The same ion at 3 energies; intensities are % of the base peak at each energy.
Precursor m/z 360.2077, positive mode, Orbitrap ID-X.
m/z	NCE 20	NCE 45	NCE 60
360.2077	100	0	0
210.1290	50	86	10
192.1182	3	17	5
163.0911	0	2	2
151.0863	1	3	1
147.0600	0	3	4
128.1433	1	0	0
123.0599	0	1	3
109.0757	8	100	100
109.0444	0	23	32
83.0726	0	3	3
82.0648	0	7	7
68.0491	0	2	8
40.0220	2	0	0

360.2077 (C20H27FN3O2+) is most intense at low collision energy but is overtaken by 109.0757 (C6H9N2+) at high collision energy.
{"adduct": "[M+H]+", "formula": "C20H26FN3O2", "smiles": "Cc1n[nH]c(C)c1CCC(=O)N1CCC(CO)(Cc2ccc(F)cc2)C1"}
